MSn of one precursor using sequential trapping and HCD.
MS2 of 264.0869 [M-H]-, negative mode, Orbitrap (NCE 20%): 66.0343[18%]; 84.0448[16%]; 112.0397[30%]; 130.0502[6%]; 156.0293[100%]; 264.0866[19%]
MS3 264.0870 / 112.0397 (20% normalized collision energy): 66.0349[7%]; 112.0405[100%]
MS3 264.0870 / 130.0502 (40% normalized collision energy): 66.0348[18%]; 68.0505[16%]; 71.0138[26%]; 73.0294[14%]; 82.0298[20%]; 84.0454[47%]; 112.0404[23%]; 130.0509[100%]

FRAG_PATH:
C13H14NO5-, minus C8H8O3 gives C5H6NO2-
C13H14NO5-, minus C8H6O2 gives C5H8NO3-
Best-fit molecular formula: C13H15NO5. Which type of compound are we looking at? Carboxylic acids and derivatives. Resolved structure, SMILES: O=C(O)C1CC(O)CN1C(=O)OCc1ccccc1.
